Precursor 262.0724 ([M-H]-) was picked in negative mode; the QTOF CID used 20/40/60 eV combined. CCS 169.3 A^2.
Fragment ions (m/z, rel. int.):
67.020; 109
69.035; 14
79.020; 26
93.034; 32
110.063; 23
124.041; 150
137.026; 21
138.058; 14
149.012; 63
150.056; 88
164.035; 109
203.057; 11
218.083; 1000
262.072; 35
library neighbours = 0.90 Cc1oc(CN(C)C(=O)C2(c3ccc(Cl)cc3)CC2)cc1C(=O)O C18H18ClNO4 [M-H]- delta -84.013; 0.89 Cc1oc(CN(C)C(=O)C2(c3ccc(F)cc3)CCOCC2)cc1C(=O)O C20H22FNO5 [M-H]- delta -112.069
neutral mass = 263.0794
candidate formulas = C9H9F4N5 (+1.0 ppm), C13H13NO5 (+1.2 ppm), C7H14N5O4P (+5.1 ppm), C8H14ClF4N3 (-5.9 ppm); 17 CHNOPSFCl formulas within 10 ppm
formula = C13H13NO5
fragments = 218.083 C12H12NO3-, 164.035 C8H6NO3-, 150.056 C8H8NO2-, 124.041 C6H6NO2-, 93.034 C6H5O-, 67.020 C4H3O-
neutral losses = CO2 (carbon dioxide) to 218.083
smiles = Cc1oc(CN(C)C(=O)c2ccco2)cc1C(=O)O
